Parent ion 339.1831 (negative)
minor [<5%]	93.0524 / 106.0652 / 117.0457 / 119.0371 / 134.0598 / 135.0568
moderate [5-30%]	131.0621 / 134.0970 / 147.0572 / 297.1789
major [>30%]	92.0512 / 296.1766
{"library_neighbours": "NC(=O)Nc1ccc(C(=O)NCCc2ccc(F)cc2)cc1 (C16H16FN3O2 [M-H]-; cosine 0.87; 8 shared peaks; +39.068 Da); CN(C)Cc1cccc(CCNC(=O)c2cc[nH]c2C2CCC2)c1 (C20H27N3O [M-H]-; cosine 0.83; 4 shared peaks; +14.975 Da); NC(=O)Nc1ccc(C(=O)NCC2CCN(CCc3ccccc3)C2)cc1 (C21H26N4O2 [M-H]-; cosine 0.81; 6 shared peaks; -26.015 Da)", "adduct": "[M-H]-", "candidate_formulas": "C19H24N4O2 (+1.3 ppm), C16H25FN4O3 (-2.0 ppm), C14H22F2N8 (-9.3 ppm); 38 CHNOPSFCl formulas within 10 ppm", "formula": "C19H24N4O2", "fragments": "296.1766 C18H22N3O-; 147.0572 C8H7N2O-; 134.0970 C9H12N-; 131.0621 C8H7N2-; 117.0457 C7H5N2-; 106.0652 C7H8N-; 92.0512 C6H6N-", "rdbe": "10", "smiles": "CCN(CCNC(=O)c1ccc(NC(N)=O)cc1)c1cccc(C)c1", "instrument": "Bruker timsTOF Pro 2", "collision_energy": "40 eV", "ccs": "196.8"}
